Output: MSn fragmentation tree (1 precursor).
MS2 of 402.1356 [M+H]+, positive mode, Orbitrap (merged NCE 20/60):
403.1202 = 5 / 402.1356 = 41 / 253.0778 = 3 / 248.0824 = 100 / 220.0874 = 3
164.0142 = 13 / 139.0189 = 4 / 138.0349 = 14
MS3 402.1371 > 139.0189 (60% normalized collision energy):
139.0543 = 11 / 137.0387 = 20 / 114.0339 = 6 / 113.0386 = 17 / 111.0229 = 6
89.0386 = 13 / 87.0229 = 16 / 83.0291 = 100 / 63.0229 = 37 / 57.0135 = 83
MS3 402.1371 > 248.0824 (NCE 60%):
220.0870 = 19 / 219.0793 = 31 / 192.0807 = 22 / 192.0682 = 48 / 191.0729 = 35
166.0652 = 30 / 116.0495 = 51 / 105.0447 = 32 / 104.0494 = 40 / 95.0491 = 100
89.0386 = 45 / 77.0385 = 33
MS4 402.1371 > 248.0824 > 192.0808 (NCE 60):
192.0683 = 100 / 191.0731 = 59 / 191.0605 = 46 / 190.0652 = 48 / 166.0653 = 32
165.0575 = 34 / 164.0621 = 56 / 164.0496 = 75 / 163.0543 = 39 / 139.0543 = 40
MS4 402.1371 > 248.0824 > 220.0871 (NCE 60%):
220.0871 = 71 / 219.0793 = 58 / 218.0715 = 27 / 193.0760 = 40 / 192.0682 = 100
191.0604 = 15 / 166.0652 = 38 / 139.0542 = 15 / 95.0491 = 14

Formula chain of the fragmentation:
C22H17FN5O2+ -(C7H7FN2O)-> C15H10N3O+ -(CN2O)-> C14H10N+
C22H17FN5O2+ -(C7H7FN2O)-> C15H10N3O+ -(CO)-> C14H10N3+
formula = C22H16FN5O2
smiles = NC(=O)c1cc(NC(=O)c2cn(-c3ccccc3)nc2-c2ccncc2)ccc1F
